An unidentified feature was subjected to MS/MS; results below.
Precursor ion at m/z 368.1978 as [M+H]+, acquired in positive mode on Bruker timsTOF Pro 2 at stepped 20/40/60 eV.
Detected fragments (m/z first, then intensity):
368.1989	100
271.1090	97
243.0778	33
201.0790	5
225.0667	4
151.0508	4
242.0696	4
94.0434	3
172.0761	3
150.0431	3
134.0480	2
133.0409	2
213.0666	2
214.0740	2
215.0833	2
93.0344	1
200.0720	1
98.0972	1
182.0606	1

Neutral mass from [M+H]+: 368.1978 - 1.0073 = 367.1905 Da.
Entry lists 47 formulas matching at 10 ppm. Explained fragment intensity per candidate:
C15H31Cl2N5O -0.1 ppm, 92%
C14H25N9OS +0.7 ppm, 98%
C21H25N3O3 +2.5 ppm, 98%
C11H23F2N9O3 +3.6 ppm, 95%
C16H26ClN7O +4.9 ppm, 97%
Fragment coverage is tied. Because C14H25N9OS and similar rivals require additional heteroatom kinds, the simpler C21H25N3O3 is chosen (+2.5 ppm; RDBE 11).
Fragment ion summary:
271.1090 C15H15N2O3+, loss of C6H11N
243.0778 C13H11N2O3+, loss of C8H15N
225.0667 C13H9N2O2+, loss of C8H17NO
201.0790 C12H11NO2+, loss of C9H15N2O
172.0761 C11H10NO+, loss of C10H16N2O2
151.0508 C7H7N2O2+, loss of C14H19NO
94.0434 C6H6O+, loss of C15H20N3O2
Identity: N-{[2-(4-ethoxyphenoxy)pyridin-4-yl]methyl}-3-azabicyclo[4.1.0]heptane-3-carboxamide, C21H25N3O3, structure C1CN(C(=O)NCc2ccnc(Oc3ccc(OCC)cc3)c2)CC2CC12.
